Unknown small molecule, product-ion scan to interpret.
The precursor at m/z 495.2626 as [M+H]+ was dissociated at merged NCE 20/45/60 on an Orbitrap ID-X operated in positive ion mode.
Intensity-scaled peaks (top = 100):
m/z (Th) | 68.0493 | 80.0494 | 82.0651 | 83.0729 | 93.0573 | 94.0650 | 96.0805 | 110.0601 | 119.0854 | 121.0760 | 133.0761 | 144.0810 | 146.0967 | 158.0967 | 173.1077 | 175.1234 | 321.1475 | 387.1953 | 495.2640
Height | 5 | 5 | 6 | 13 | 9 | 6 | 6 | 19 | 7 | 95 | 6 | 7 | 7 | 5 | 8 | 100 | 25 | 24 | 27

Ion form [M+H]+; neutral M computed as 495.2626 - 1.0073 = 494.2553.
102 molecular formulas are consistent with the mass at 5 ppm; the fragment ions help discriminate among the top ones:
C25H31FN8O2 -0.2 ppm, 100%
C27H34F4N2O2 -0.6 ppm, 100%
C28H30N8O +2.2 ppm, 100%
Equal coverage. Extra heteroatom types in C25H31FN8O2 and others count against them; C28H30N8O stands (+2.2 ppm, RDBE 18).
Peak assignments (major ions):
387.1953 C22H23N6O+, loss of C6H8N2
321.1475 C17H17N6O+, loss of C11H14N2
175.1234 C11H15N2+, loss of C17H16N6O
121.0760 C7H9N2+, loss of C21H22N6O
83.0729 C5H9N+, loss of C23H22N7O
Cleavage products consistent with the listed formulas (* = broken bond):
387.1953 *CCC(CC*)n1ncc2c(N3CCOCC3)nc(-c3ccc4[nH]ccc4c3)nc21
321.1475 *n1ncc2c(N3CCOCC3)nc(-c3ccc4[nH]ccc4c3)nc21
175.1234 *C1CCN(Cc2cccnc2)CC1
83.0729 *C1CCN(*)CC1
The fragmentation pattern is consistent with c1cc(-c2nc(N3CCOCC3)c3cnn(C4CCN(Cc5cccnc5)CC4)c3n2)cc2cc[nH]c12, formula C28H30N8O.
Structural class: Indoles and derivatives / Indoles
